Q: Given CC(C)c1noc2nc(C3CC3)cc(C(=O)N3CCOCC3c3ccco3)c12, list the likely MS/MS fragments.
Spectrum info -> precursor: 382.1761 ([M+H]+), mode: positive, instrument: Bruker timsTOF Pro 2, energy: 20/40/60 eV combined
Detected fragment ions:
(116.0502 8) (C8H6N+); (159.0564 7) (C9H7N2O+); (161.0717 23) (C9H9N2O+); (186.0674 7) (C10H8N3O+); (187.0529 12); (188.0478 5); (203.0732 11); (230.0938 100) (C12H12N3O2+); (272.1037 5) (C14H14N3O3+); (272.1404 7) (C15H18N3O2+); (340.1303 14) (C18H18N3O4+); (382.1771 12) (C21H24N3O4+)
Collision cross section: 187.5
